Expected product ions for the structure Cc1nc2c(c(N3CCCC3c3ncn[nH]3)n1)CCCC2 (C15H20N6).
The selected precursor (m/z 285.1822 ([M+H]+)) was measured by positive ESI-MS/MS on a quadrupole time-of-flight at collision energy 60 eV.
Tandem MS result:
79.055  206,
80.051  185,
108.082  335,
121.077  216,
122.073  300,
135.093  608,
136.089  204,
147.092  241,
160.088  283,
162.103  540,
164.119  224,
174.103  210,
176.119  1000,
188.119  200
